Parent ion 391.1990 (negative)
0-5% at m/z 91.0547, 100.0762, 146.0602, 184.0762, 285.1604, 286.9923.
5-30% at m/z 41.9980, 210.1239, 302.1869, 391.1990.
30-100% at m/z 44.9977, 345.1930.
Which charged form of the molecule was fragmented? [M+HCOO]-. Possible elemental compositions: C18H26N4O3 (+0.9 ppm), C18H34O2S2 (+2.2 ppm), C15H30ClF3N2O (+2.7 ppm), C16H31N2O4P (-3.9 ppm); 16 CHNOPSFCl formulas within 5 ppm. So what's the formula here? C18H26N4O3. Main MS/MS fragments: 345.1930 C18H25N4O3-; 302.1869 C17H24N3O2-; 285.1604 C17H21N2O2-; 210.1239 C10H16N3O2-; 91.0547 C7H7-; 41.9980 CNO-. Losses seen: CH2O2 (formic acid from the adduct) to 345.1930. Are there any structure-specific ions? 41.9980 = cyanate. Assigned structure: NC(=O)NC(Cc1ccccc1)C(=O)NCC1CN2CCCC2CO1. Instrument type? Orbitrap ID-X. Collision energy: stepped or merged NCE 15/20/60.
